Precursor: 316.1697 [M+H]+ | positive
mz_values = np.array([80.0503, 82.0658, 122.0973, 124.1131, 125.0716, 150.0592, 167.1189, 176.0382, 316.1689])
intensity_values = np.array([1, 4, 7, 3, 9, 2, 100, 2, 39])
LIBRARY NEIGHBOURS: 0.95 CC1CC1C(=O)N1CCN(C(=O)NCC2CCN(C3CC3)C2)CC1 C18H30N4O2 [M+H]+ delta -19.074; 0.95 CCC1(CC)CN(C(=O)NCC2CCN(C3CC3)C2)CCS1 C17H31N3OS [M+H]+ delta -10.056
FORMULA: C14H25N3O3S
FRAGMENTS: 167.1189 C9H15N2O+, 125.0716 C6H9N2O+, 122.0973 C8H12N+
SMILES: C1(S(C)(=O)=O)CCN(C(=O)NCC2CCN(C3CC3)C2)C1
INSTRUMENT: Bruker timsTOF Pro 2
COLLISION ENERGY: 20/40/60 eV combined
CCS: 166.5
